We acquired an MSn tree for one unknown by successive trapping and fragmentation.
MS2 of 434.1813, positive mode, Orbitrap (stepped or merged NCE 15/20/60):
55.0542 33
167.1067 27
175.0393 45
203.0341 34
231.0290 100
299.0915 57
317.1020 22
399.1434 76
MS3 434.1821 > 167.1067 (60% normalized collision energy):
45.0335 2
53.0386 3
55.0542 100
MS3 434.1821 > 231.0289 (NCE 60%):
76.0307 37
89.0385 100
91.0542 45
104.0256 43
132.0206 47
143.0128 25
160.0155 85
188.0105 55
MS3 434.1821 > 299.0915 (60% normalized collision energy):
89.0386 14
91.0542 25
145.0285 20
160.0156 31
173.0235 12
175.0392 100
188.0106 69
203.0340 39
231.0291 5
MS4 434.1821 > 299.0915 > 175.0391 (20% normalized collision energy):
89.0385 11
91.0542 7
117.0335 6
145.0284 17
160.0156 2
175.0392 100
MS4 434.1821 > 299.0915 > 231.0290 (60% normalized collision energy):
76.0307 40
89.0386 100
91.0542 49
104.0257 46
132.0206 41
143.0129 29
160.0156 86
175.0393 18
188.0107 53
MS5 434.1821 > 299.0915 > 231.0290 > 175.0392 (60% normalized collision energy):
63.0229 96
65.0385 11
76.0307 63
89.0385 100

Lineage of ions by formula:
C22H28NO8+ -(C12H13NO6)-> C10H15O2+
C22H28NO8+ -(C10H21NO3)-> C12H7O5+
C22H28NO8+ -(C5H13NO3)-> C17H15O5+ -(C7H8O2)-> C10H7O3+
C22H28NO8+ -(C5H13NO3)-> C17H15O5+ -(C5H8)-> C12H7O5+ -(C2O2)-> C10H7O3+
PRECURSOR_TYPE:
[M+NH4]+
MolecularFormula:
C22H24O8
Class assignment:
Furanocoumarins
Output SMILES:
CC=C(C)C(=O)OC(COc1c2occc2c(OC)c2ccc(=O)oc12)C(C)(C)O
